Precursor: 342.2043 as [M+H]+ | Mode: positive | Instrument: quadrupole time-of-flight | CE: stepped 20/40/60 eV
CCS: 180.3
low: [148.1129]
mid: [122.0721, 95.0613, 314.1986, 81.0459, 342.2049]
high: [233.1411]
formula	C17H23N7O
fragments	233.1411 C12H17N4O+, 122.0721 C6H8N3+, 95.0613 C5H7N2+
name	4-[(2S)-2-[(4-cyclopropyl-1H-1,2,3-triazol-1-yl)methyl]pyrrolidine-1-carbonyl]-N,6-dimethylpyrimidin-2-amine
smiles	n1nn(CC2CCCN2C(=O)c2cc(C)nc(NC)n2)cc1C1CC1
